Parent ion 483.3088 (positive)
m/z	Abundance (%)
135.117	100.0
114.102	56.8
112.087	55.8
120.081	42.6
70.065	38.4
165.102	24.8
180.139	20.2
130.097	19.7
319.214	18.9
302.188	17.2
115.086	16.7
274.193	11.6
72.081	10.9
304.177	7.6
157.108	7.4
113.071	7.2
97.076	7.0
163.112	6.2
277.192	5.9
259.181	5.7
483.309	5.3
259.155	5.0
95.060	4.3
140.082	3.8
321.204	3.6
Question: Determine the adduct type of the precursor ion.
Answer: [M+H]+
Question: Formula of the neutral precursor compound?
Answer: C26H38N6O3
Question: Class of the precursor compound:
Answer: Organic acids and derivatives > Carboxylic acids and derivatives > Amino acids, peptides, and analogues
Question: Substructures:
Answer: amide; guanidine; benzene ring
Question: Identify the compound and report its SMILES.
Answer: NC(=O)C(Cc1ccccc1)NC(=O)C(CCCN=C(N)N)NC(=O)C12CC3CC(CC(C3)C1)C2
Question: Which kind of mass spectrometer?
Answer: Orbitrap ID-X
Question: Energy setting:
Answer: 45% (normalized)
